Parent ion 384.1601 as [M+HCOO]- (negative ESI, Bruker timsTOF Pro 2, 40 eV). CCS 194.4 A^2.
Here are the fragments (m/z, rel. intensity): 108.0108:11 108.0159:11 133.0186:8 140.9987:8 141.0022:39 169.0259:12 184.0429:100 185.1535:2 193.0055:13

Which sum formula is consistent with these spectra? C16H25N3O3S. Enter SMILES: CN(C)S(=O)(=O)c1ccc(CNC(=O)NC2CCCCC2)cc1. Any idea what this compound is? 1-cyclohexyl-3-{[4-(dimethylsulfamoyl)phenyl]methyl}urea.
